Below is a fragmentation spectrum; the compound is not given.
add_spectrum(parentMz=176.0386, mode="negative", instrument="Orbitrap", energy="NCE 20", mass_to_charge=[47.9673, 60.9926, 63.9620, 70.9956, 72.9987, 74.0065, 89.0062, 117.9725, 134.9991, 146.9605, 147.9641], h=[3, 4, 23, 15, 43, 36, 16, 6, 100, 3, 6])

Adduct [M-H]- -> M = 176.0386 + 1.0073 = 177.0459 Da
A 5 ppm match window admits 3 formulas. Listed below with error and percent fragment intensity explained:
C6H11NO3S -0.5 ppm, 97%
C4H5F2N5O -1.9 ppm, 0%
C7H4FN5 +4.5 ppm, 0%
Since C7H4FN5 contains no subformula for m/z 134.9991, and C6H11NO3S yields C3H5NO3S-, the latter is preferred.
Highest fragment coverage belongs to C6H11NO3S, which deviates by -0.5 ppm and has RDBE 2.
Going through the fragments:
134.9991 C3H5NO3S-, loss of C3H5
117.9725 C3H2O3S-, loss of C3H8N
89.0062 C3H5OS-, loss of C3H5NO2
74.0065 C2H4NS-, loss of C4H6O3
72.9987 C2H3NS-, loss of C4H7O3
70.9956 C3H3S-, loss of C3H7NO3
Fragment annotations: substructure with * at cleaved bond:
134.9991 *[S+]([O-])CC(N)C(=O)O
117.9725 *C(C[S+](*)[O-])C(=O)O
89.0062 *[S+]([O-])CC=C
70.9956 *[S+](*)CC=C
Compound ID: Alliin; molecular formula C6H11NO3S; SMILES C=CC[S+]([O-])CC(N)C(=O)O
npclassifier: Amino acids and Peptides / Small peptides / Aminoacids
